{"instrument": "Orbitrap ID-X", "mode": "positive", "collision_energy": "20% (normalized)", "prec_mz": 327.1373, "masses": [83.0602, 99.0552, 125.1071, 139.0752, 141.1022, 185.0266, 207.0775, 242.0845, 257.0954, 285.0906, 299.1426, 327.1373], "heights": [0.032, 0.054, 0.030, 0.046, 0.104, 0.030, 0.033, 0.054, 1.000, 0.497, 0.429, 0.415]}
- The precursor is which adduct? [M+H]+
- Which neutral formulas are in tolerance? C15H22N2O4S (0.0 ppm), C15H20ClFN4O (-2.9 ppm), C9H23N6O3PS (+3.1 ppm), C17H23ClO4 (+4.7 ppm); 26 CHNOPSFCl formulas within 5 ppm
- Anyone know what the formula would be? C15H22N2O4S
- Assign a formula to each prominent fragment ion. 299.1426 C14H23N2O3S+, 285.0906 C12H17N2O4S+, 257.0954 C11H17N2O3S+
- Report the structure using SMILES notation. CCOc1cccc(S(=O)(=O)N2CCN(C(C)C)C(=O)C2)c1
